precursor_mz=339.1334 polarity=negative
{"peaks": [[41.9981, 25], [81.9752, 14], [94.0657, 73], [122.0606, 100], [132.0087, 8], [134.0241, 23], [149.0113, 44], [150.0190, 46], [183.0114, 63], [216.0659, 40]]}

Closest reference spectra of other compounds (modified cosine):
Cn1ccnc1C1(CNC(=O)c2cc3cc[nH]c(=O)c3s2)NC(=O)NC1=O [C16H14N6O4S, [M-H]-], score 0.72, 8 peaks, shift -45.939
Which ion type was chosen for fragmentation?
[M-H]-
Give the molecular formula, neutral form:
C19H20N2O4
Key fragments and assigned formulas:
150.0190 C7H4NO3-; 122.0606 C7H8NO-; 94.0657 C6H8N-
Putative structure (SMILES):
CCc1cc(C(=O)Nc2ccc3c(c2)OC2(CCCC2)O3)cc(=O)[nH]1
Instrument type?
Orbitrap ID-X
Collision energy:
NCE 60
